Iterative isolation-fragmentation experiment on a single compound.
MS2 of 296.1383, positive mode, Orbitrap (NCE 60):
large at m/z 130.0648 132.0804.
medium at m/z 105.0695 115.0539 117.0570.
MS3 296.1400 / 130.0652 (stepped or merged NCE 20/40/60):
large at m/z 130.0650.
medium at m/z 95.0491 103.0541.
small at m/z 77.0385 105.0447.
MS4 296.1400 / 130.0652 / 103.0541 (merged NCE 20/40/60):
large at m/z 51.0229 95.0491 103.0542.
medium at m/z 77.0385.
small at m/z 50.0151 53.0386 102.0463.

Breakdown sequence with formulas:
C17H18N3O2+, minus C8H10N2O2 gives C9H8N+, minus CHN gives C8H7+
{"adduct": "[M+H]+", "formula": "C17H17N3O2", "smiles": "NC(=O)c1ccc(NC(=O)C2Cc3ccccc3CN2)cc1"}
